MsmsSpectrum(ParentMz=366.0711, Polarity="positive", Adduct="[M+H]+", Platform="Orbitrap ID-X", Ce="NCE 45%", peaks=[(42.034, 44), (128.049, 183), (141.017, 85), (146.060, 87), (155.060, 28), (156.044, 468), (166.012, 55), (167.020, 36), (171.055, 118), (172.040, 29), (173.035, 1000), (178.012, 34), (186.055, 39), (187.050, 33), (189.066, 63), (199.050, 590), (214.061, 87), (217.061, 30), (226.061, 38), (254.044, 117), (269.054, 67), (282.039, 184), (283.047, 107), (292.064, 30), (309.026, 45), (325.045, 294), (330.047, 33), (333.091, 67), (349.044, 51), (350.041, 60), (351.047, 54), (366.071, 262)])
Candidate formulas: C14H15F3NO5P (-0.5 ppm), C10H15N5O8S (-0.8 ppm), C19H12FN3O2S (+1.1 ppm); 70 CHNOPSFCl formulas within 5 ppm
Empirical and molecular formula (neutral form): C19H12FN3O2S
Structure, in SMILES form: CC1=NN=C(c2cc3c(F)cccc3s2)c2cc3oc(=O)[nH]c3cc2C1
What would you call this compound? Afizagabar
